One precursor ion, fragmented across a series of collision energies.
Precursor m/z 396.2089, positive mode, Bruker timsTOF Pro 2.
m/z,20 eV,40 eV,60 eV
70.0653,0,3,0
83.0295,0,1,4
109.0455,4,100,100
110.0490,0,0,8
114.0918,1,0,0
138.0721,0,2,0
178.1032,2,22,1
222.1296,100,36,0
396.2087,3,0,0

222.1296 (C13H17FNO+) dominates at low energy and 109.0455 (C7H6F+) at high energy.
1. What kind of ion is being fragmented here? [M+H]+
2. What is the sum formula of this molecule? C23H26FN3O2
3. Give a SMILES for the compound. Cc1ccccc1Cc1noc(CN(Cc2ccc(F)cc2)C2CCOCC2)n1
4. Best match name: N-[(4-fluorophenyl)methyl]-N-({3-[(2-methylphenyl)methyl]-1,2,4-oxadiazol-5-yl}methyl)oxan-4-amine
